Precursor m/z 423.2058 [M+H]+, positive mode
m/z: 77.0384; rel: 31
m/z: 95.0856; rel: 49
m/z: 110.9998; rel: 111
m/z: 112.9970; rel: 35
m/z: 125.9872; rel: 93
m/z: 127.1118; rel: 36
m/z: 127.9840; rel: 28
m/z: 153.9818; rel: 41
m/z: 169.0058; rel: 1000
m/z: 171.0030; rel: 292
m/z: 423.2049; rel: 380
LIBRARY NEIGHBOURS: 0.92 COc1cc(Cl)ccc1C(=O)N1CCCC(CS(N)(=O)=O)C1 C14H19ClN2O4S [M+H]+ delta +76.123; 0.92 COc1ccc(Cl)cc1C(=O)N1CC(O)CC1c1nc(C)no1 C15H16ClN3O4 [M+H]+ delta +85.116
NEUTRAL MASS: 422.1972
FORMULA: C22H31ClN2O4
FRAGMENTS: 169.0058 C8H6ClO2+; 125.9872 C6H3ClO+; 110.9998 C6H4Cl+
DIAGNOSTIC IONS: 77.0384 = phenyl
SMILES: COc1ccc(Cl)cc1C(=O)N1CCC(C(=O)NC2C(C)C(OC)C2(C)C)CC1
INSTRUMENT: Bruker timsTOF Pro 2
COLLISION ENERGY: 20/40/60 eV combined
CCS: 206.8
